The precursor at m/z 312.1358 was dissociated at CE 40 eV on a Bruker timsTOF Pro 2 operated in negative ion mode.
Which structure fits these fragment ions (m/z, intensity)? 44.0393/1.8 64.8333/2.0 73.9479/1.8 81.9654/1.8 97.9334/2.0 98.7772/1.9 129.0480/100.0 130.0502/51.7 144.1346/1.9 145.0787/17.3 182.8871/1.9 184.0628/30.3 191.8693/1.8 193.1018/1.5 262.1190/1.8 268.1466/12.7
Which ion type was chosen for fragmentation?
[M-H]-
Neutral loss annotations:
CO2 (carbon dioxide) to 268.1466
Proposed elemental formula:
C17H19N3O3
Annotation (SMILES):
O=C(O)CCC1CCCN(C(=O)c2ccc3nccnc3c2)C1
